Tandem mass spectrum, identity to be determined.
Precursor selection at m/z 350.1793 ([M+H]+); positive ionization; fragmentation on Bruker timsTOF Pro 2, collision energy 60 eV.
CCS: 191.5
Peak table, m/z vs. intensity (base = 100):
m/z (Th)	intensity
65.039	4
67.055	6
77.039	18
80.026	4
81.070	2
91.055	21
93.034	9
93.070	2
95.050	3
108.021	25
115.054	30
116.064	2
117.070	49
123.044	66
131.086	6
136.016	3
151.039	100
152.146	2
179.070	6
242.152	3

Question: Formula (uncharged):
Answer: C19H27NO3S
Question: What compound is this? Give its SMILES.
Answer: CC(C)(C)c1ccc(C2(C(=O)NCC3CCS(=O)(=O)C3)CC2)cc1
Question: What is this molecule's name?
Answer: 1-(4-tert-butylphenyl)-N-[(1,1-dioxo-1lambda6-thiolan-3-yl)methyl]cyclopropane-1-carboxamide
